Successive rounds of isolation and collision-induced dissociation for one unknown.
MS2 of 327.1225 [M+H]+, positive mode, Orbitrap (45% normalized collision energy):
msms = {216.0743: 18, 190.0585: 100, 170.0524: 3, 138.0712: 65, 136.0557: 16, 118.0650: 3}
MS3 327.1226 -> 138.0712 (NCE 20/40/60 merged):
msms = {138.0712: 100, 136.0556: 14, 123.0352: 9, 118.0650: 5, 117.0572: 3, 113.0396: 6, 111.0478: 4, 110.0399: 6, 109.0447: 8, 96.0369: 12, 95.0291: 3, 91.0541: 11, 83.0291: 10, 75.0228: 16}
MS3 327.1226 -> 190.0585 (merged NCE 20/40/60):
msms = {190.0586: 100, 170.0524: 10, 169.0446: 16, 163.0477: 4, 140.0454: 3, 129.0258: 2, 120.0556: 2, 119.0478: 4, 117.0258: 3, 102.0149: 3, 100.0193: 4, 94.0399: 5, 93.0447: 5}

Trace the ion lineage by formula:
C15H15F4N4+ -(C7H6F3N3)-> C8H9FN+
C15H15F4N4+ -(C8H8FN)-> C7H7F3N3+
Question: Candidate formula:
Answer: C15H14F4N4
Question: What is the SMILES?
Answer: Fc1ccc(N2CCN(c3nccc(C(F)(F)F)n3)CC2)cc1
